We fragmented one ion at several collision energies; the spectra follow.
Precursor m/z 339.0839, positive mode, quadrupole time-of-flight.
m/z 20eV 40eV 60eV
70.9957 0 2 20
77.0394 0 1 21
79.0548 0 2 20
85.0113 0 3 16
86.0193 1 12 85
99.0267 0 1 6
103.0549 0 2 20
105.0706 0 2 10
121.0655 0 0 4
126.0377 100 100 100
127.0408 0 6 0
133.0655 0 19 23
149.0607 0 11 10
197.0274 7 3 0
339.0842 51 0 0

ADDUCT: [M+H]+
FORMULA: C15H18N2O3S2
SMILES: c1(C)sc(CNS(=O)(=O)c2ccc3c(c2)CC(C)O3)nc1C
NAME: N-[(4,5-dimethyl-1,3-thiazol-2-yl)methyl]-2-methyl-2,3-dihydro-1-benzofuran-5-sulfonamide
